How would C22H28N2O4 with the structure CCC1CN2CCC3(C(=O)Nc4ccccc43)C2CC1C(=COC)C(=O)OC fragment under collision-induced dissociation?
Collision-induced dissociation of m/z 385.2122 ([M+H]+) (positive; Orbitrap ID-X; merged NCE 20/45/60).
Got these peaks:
<peaks>
56.0495,"6" <C3H6N+>
70.0651,"5" <C4H8N+>
108.0807,"11" <C7H10N+>
110.0964,"9" <C7H12N+>
132.0445,"6" <C8H6NO+>
132.0808,"15" <C9H10N+>
142.0652,"5" <C10H8N+>
144.0809,"6" <C10H10N+>
158.0602,"10" <C10H8NO+>
160.0758,"69" <C10H10NO+>
187.0868,"26" <C11H11N2O+>
241.1338,"64" <C15H17N2O+>
267.1495,"14" <C17H19N2O+>
269.1654,"9" <C17H21N2O+>
353.1860,"16" <C21H25N2O3+>
385.2123,"100" <C22H29N2O4+>
</peaks>
